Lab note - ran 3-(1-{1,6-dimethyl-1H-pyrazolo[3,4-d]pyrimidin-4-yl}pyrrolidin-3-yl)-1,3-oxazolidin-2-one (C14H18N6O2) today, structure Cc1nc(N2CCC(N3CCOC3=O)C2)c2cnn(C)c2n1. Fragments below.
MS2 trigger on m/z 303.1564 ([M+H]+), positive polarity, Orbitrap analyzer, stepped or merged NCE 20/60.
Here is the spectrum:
{"data": [[303.156, 100], [216.124, 45], [147.066, 22], [176.093, 11], [188.093, 7], [122.071, 6], [70.065, 5], [199.098, 4], [201.101, 3]]}
